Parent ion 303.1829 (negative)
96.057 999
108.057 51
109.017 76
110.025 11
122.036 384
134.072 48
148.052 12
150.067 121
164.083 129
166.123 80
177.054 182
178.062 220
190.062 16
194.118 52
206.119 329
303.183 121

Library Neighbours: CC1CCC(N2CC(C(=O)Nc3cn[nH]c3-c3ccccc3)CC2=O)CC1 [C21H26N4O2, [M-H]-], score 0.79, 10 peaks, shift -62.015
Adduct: [M-H]-
Formula: C16H24N4O2
Smiles: O=C1CC(C(=O)Nc2cc(C)n[nH]2)CN1C1CCCCCC1
Instrument: Bruker timsTOF Pro 2
Collision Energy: 40 eV
Ccs: 184.3
